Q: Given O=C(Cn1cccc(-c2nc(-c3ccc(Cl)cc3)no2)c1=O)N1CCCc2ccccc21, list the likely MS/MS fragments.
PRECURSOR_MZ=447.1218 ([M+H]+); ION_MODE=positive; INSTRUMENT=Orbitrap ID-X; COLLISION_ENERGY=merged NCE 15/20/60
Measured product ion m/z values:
{106.0284, 7}(C6H4NO+) {107.0124, 5} {118.0648, 7}(C8H8N+) {165.0212, 32} {179.0005, 29}(C8H4ClN2O+) {180.0289, 10}
{314.0327, 100}(C15H9ClN3O3+) {447.1214, 5}(C24H20ClN4O3+)
